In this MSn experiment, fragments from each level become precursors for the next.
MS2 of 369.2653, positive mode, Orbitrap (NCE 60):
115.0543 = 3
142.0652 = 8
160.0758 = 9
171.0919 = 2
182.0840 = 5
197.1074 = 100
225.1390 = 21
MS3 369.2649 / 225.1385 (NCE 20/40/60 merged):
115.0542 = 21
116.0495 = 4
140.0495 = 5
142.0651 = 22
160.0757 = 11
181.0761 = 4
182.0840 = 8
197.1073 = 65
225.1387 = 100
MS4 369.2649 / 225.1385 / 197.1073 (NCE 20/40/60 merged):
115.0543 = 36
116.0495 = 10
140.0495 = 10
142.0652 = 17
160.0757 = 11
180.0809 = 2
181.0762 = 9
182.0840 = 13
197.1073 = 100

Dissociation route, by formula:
C22H33N4O+, minus C7H16N2O gives C15H17N2+, minus C2H4 gives C13H13N2+
Question: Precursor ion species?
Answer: [M+H]+
Question: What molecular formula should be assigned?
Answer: C22H32N4O
Question: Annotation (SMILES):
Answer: OC(CNCc1cc2ccccc2nc1N1CCCCC1)CN1CCCC1
